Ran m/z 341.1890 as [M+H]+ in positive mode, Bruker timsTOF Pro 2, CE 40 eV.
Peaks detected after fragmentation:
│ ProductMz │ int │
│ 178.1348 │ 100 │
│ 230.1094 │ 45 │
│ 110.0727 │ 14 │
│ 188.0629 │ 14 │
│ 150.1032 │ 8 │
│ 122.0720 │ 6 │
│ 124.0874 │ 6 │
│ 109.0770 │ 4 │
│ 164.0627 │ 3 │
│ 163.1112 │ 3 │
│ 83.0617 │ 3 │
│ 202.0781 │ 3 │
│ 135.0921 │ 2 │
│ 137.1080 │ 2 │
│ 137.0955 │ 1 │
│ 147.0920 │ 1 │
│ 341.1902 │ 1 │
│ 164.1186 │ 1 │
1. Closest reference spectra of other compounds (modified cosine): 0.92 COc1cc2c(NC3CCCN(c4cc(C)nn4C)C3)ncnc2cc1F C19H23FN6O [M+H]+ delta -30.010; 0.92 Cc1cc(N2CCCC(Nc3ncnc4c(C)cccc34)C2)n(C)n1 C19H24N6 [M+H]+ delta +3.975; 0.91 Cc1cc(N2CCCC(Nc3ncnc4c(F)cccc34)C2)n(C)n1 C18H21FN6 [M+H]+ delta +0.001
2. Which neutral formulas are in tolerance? C17H28N2O3S (-1.0 ppm), C12H29ClN6OS (+1.5 ppm), C18H21FN6 (+1.6 ppm); 41 CHNOPSFCl formulas within 10 ppm
3. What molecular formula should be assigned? C18H21FN6
4. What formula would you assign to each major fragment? 230.1094 C13H13FN3+; 188.0629 C10H7FN3+; 178.1348 C10H16N3+; 150.1032 C8H12N3+; 110.0727 C5H8N3+
5. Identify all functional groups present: benzene ring, piperidine, pyrazole, pyrimidine, aryl fluoride
6. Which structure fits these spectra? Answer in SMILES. N(c1ncnc2cccc(F)c12)C1CCCN(c2cc(C)nn2C)C1
